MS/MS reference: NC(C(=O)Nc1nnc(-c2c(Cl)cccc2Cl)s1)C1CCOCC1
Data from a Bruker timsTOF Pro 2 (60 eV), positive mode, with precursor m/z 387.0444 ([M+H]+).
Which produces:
  67.055   178
  69.071   64
  75.002   867
  77.039   118
  79.055   168
  81.058   62
  84.081   81
  96.082   105
  97.065   1000
  114.092   181
  123.995   78
  152.014   113
  158.977   159
  159.972   257
  170.964   733
  171.971   935
  186.983   261
  203.944   985
  228.939   232
  245.966   793
Ion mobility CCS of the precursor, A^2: 190.5
